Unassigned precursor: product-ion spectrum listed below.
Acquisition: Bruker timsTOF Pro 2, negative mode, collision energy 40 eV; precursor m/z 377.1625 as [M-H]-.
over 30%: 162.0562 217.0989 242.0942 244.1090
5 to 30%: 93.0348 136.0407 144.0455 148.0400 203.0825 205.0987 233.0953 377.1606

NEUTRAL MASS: 378.1692
PRECURSOR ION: C21H21N4O3-
FORMULA: C21H22N4O3
GROUPS: amide, phenol, tertiary amine, benzene ring, piperazine
SMILES: Cc1ccccc1-c1nnc(CN2CCN(C(=O)c3cccc(O)c3)CC2)o1
